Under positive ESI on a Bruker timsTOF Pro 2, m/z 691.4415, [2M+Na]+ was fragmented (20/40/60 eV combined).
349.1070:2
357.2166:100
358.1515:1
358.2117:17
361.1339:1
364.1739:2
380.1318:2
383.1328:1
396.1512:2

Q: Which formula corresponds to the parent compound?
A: C19H30N2O3
Q: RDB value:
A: 6
